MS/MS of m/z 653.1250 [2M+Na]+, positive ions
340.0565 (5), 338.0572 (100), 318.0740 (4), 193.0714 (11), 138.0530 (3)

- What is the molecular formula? C14H15ClFNO4
- Deduced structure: CC(Oc1ccc(F)cc1Cl)C(=O)N1CCCC1C(=O)O
- MS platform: Bruker timsTOF Pro 2
- CE: 40 eV
- Collision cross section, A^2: 231.5
